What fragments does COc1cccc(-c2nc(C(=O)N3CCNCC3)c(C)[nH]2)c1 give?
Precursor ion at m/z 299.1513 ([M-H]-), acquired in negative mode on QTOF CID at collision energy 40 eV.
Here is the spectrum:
(118.0292,26), (144.0690,16), (172.0643,100), (185.0723,13), (186.0798,31), (197.0722,15), (199.0513,11), (199.0860,27), (200.0594,24), (240.0778,10), (254.0932,14), (255.1005,16), (256.1331,14), (283.1204,31), (284.1277,83), (299.1513,22)
Ion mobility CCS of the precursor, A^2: 188.5
